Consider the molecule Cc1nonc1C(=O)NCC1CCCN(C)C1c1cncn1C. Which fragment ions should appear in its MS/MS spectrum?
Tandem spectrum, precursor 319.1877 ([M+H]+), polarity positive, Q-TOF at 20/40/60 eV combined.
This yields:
83.061 272 C4H7N2+
95.062 288 C5H7N2+
110.097 580 C7H12N+
123.092 142 C7H11N2+
135.090 145
161.108 134 C10H13N2+
192.150 236 C11H18N3+
204.113 315 C11H14N3O+
231.124 284
235.156 405 C12H19N4O+
262.167 505 C13H20N5O+
319.188 999 C15H23N6O2+
